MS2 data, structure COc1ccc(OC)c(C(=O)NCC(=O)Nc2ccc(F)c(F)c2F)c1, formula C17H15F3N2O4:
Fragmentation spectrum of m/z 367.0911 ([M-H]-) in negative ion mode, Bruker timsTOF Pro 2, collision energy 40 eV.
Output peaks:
106.0099:5 126.0158:2 134.0049:3 134.0376:6 146.0227:58 154.0112:100 181.0221:3 190.0149:7 205.0384:6 300.0363:4
CCS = 183.5
